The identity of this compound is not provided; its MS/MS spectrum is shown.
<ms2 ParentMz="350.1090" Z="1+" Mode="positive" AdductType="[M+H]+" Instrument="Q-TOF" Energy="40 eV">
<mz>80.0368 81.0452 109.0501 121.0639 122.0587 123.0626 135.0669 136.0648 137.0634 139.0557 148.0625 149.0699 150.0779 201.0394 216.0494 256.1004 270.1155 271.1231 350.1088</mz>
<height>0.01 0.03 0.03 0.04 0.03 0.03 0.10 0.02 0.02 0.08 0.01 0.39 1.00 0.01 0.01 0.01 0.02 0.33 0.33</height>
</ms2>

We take [M+H]+, so the intact neutral weighs 350.1090 - 1.0073 = 349.1017 Da.
85 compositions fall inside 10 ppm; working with C15H16FN5O2S (+2.4 ppm; RDBE 10).
The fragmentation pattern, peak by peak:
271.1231 C14H14FN5+, loss of CH3O2S
150.0779 C6H8N5+, loss of C9H9FO2S
135.0669 C6H7N4+, loss of C9H10FNO2S
Assign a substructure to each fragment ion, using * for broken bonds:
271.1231 *c1ccc(C(C)Nc2ccc3nnc(C)n3n2)cc1F
150.0779 *Nc1ccc2nnc(C)n2n1
135.0669 *c1ccc2nnc(C)n2n1
The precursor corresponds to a C15H16FN5O2S species with structure Cc1nnc2ccc(NC(C)c3ccc(S(C)(=O)=O)c(F)c3)nn12.
